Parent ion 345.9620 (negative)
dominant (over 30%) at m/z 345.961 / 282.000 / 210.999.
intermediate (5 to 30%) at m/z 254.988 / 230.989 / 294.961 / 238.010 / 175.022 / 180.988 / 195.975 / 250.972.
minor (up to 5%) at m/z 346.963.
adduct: [M-H]-
neutral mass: 346.9689
formula: C12H10ClNO5S2
precursor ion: C12H9ClNO5S2-
fragments: 294.961 C11H5NO5S2-
smiles: COc1cc(S(=O)(=O)Nc2ccsc2)c(Cl)cc1C(=O)O
instrument: Bruker timsTOF Pro 2
collision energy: 20 eV
ccs: 167.4
